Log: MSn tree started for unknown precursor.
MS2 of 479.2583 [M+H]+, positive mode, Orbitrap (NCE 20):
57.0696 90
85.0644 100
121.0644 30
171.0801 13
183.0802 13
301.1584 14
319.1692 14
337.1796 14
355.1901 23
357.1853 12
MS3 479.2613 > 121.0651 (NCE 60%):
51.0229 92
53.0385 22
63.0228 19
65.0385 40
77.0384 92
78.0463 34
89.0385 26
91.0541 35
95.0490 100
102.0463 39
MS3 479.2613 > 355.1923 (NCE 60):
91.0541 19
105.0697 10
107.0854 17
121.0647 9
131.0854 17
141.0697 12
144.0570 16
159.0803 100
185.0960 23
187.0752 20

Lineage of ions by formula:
C27H37F2O5+ -(C19H28F2O4)-> C8H9O+
{"formula": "C27H36F2O5", "class": "Lipids and lipid-like molecules > Steroids and steroid derivatives > Pregnane steroids", "smiles": "CCCCC(=O)OCC(=O)C1C(C)CC2C3CC(F)C4=CC(=O)C=CC4(C)C3(F)C(O)CC21C", "name": "diflucortolone valerate"}
